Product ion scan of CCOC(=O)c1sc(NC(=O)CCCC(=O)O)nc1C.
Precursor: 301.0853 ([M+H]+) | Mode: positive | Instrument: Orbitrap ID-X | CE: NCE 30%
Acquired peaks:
strong (>30%): 187.0537 [C7H11N2O2S+]
medium (5-30%): 87.0440 [C4H7O2+] 115.0389 [C5H7O3+] 159.0223 [C5H7N2O2S+] 255.0437 [C10H11N2O4S+] 283.0754 [C12H15N2O4S+]
weak (<5%): 241.0644 [C10H13N2O3S+] 301.0857 [C12H17N2O5S+]
